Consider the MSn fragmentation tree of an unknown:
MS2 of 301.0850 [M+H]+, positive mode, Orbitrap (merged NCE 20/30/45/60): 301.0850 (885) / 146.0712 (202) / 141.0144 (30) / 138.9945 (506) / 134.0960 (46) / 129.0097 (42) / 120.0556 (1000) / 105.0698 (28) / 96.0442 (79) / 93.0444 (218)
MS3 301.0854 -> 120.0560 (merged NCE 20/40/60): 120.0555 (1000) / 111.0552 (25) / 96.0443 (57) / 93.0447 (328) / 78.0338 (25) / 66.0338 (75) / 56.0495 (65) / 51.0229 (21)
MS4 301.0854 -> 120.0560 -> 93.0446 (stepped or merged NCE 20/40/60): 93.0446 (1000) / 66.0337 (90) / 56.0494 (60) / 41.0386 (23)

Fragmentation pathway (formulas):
C15H14ClN4O+ -(C9H8ClNO)-> C6H6N3+ -(CHN)-> C5H5N2+
What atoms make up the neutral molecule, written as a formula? C15H13ClN4O. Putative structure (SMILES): CC(NC(=O)c1ccc(Cl)cc1)c1nnc2ccccn12.
